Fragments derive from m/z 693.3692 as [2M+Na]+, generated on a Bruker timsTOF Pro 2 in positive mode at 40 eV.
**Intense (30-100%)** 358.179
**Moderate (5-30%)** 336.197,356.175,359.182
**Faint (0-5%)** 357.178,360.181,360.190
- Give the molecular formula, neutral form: C19H26FNO3
